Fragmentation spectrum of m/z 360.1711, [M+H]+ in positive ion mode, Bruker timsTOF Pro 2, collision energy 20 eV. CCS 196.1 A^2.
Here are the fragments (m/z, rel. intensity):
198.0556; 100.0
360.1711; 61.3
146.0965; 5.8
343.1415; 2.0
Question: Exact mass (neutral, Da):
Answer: 359.1634
Question: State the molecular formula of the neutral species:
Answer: C22H21N3O2
Question: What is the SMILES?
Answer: NC1CN(C(=O)c2ccc(Oc3cccnc3)cc2)CC1c1ccccc1
